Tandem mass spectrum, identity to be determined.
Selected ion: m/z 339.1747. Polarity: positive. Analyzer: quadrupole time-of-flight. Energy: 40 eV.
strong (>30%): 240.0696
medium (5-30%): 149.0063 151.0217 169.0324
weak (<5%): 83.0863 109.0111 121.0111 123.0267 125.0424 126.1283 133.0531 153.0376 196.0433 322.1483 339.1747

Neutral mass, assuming [M+H]+: 339.1747 - 1.0073 = 338.1674 Da.
At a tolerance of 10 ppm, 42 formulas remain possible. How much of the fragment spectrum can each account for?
C15H20F2N6O +2.2 ppm, 79%
C17H26N2O3S +3.0 ppm, 99%
C15H28F2N2S2 +3.6 ppm, 66%
C22H26OS -8.9 ppm, 20%
Assigning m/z 121.0111 as C7H5S+ works for C17H26N2O3S; the same peak has no subformula in C15H20F2N6O.
Highest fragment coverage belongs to C17H26N2O3S, which deviates by +3.0 ppm and has RDBE 6.
Proposed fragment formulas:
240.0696 C11H14NO3S+, loss of C6H13N
169.0324 C8H9O2S+, loss of C9H18N2O
151.0217 C8H7OS+, loss of C9H20N2O2
149.0063 C8H5OS+, loss of C9H22N2O2
121.0111 C7H5S+, loss of C10H22N2O3
Which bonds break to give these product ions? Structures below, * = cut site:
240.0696 *CCNC(=O)Cc1ccccc1S(C)(=O)=O
169.0324 *Cc1ccccc1S(C)(=O)=O
So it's CC1(C)CCCN1CCNC(=O)Cc1ccccc1S(C)(=O)=O, which fits C17H26N2O3S.
